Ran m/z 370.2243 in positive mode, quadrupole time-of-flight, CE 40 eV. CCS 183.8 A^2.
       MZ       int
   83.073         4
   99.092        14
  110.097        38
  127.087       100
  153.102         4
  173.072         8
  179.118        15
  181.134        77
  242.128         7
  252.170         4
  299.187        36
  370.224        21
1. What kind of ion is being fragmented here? [M+H]+
2. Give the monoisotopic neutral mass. 369.2165
3. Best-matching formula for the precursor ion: C20H28N5O2+
4. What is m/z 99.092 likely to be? C5H11N2+
5. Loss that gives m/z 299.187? C3H5NO
6. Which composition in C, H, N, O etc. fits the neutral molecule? C20H27N5O2
7. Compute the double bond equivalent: 10
8. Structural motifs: amide, lactam, tertiary amine, benzene ring, piperidine, imidazole
9. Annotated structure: CN1CCC(N2CCC(NC(=O)CCn3cnc4ccccc43)CC2)C1=O
10. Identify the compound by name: 3-(1H-1,3-benzodiazol-1-yl)-N-[1-(1-methyl-2-oxopyrrolidin-3-yl)piperidin-4-yl]propanamide
